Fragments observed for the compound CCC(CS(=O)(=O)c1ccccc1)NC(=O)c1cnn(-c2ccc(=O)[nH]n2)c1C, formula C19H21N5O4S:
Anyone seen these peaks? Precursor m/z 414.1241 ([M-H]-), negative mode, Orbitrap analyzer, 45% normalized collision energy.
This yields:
	272.115, int 100 "C13H14N5O2-"
	141.001, int 71 "C6H5O2S-"
	218.068, int 62 "C9H8N5O2-"
	63.962, int 11 "O2S-"
	155.017, int 10 "C7H7O2S-"
	258.099, int 10 "C12H12N5O2-"
	175.062, int 8 "C8H7N4O-"
	41.998, int 8 "CNO-"
	216.115, int 7
	244.083, int 6 "C11H10N5O2-"
	178.098, int 5 "C9H12N3O-"
